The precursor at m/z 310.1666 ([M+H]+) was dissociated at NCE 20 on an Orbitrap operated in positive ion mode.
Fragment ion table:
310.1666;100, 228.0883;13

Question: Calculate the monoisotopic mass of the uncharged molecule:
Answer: 309.1590
Question: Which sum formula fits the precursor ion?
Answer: C17H20N5O+
Question: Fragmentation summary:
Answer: 228.0883 C11H10N5O+
Question: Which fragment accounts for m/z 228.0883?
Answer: C11H10N5O+
Question: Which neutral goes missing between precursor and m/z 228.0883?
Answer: C6H10
Question: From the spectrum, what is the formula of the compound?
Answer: C17H19N5O
Question: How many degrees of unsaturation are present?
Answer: 11
Question: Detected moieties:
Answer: benzene ring; imidazole; pyrimidine
Question: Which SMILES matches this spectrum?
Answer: c1ccc(Oc2nc(NC3CCCCC3)c3[nH]cnc3n2)cc1
